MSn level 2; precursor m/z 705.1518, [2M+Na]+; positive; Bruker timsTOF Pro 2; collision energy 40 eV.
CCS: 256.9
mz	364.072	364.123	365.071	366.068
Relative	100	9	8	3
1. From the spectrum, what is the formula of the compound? C15H14F3N3OS
2. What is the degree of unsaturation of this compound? 9
